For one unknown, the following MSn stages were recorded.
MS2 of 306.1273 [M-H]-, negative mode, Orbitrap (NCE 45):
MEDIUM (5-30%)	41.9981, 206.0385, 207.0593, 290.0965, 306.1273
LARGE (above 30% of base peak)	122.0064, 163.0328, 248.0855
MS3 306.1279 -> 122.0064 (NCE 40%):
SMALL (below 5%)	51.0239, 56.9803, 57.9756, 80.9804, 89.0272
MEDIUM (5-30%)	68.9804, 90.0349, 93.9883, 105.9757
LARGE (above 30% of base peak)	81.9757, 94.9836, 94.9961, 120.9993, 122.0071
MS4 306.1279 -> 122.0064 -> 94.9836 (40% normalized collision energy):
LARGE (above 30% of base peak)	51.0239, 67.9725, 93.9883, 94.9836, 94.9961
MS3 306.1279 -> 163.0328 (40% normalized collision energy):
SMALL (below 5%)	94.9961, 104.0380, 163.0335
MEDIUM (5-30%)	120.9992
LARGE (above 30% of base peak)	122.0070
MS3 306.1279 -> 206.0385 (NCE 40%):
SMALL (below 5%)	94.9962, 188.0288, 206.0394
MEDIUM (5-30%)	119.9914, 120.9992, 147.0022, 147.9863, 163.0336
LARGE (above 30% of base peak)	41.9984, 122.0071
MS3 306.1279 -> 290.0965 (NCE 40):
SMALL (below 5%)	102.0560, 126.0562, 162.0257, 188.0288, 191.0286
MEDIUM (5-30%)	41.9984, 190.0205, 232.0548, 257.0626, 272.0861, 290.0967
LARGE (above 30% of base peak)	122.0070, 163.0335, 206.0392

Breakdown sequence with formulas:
C15H20N3O2S- -(C7H13NO2)-> C8H7N2S-
C15H20N3O2S- -(C6H12O)-> C9H8N3OS-
C15H20N3O2S- -(CH4)-> C14H16N3O2S-
Molecular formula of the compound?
C15H21N3O2S
Enter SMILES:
Cc1nc(-c2c[nH]c(C(=O)NC(C)(C)C(C)(C)O)c2)cs1
